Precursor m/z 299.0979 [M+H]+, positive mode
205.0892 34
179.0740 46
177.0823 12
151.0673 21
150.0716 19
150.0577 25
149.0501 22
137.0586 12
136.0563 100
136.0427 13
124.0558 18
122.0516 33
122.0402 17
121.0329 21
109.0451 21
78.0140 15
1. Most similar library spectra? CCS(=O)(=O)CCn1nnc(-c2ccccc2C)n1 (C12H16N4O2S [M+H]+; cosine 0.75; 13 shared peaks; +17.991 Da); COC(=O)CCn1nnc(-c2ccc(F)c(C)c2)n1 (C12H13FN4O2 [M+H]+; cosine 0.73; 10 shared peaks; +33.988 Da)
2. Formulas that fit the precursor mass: C13H21Cl2FO2 (+1.2 ppm), C12H15FN4O2S (+2.2 ppm), C10H20FN2O3PS (-3.4 ppm), C7H15F5N4OS (+6.5 ppm); 44 CHNOPSFCl formulas within 10 ppm
3. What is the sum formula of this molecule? C12H15FN4O2S
4. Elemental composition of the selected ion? C12H16FN4O2S+
5. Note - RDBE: 7
6. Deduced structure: CCS(=O)(=O)CCn1nnc(-c2ccc(F)c(C)c2)n1
7. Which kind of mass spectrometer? Bruker timsTOF Pro 2
8. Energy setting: 40 eV
9. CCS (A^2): 166.9
